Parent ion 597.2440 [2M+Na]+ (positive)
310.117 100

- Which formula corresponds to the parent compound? C15H17N3O3
- MS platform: Bruker timsTOF Pro 2
- Collision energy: 20 eV
- CCS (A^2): 236.4
